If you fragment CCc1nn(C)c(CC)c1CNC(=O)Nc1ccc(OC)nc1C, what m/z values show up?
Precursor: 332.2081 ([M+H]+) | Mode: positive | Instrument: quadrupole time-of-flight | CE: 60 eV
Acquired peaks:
{"mzs": [70.0660,80.0501,82.0658,83.0610,95.0604,108.0684,109.0766,111.0925,121.0763,122.0479,123.0921,124.0632,135.0919,136.1003,137.1077,139.1234,150.0433,151.1236,165.0675,194.1285], "intensities": [15,8,13,17,11,8,16,22,26,10,100,7,35,37,26,33,24,91,11,9]}
